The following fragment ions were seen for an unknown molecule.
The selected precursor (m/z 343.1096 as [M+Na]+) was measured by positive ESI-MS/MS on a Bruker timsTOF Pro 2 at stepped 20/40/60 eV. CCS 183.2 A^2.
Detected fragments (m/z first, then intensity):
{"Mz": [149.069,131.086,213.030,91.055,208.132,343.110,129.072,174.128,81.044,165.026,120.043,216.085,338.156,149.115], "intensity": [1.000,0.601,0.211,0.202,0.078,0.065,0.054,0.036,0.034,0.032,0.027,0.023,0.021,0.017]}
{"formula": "C16H20N2O3S", "rdbe": "8", "groups": "benzene ring", "name": "5-propyl-3-[(1,2,3,4-tetrahydronaphthalene-1-sulfonyl)methyl]-1,2,4-oxadiazole", "smiles": "CCCc1nc(CS(=O)(=O)C2CCCc3ccccc32)no1"}
